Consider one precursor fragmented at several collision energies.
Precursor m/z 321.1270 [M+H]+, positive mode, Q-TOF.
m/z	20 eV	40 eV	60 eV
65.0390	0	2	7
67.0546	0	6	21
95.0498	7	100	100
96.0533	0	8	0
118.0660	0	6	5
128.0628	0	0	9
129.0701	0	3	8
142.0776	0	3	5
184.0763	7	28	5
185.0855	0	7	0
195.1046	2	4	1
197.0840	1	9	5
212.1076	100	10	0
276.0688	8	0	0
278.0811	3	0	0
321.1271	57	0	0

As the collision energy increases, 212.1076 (C14H14NO+) gives way to 95.0498 (C6H7O+) as the dominant ion.
Which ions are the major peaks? 212.1076 C14H14NO+; 184.0763 C12H10NO+; 95.0498 C6H7O+; 67.0546 C5H7+. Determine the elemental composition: C16H20N2O3S. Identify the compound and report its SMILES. CCNS(=O)(=O)c1ccc2c(c1)N(C(=O)C1=CCCC1)CC2.
